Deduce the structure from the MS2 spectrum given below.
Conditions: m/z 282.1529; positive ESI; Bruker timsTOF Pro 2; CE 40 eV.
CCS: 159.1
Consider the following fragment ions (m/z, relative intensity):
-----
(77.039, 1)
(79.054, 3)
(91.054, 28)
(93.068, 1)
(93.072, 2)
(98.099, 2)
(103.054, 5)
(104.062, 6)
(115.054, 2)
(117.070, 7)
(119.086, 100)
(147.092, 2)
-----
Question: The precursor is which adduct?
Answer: [M+H]+
Question: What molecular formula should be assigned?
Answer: C15H23NO2S
Question: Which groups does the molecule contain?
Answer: sulfonamide, benzene ring
Question: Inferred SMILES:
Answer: Cc1cc(C)c(S(=O)(=O)N(C)C(C)C2CC2)c(C)c1
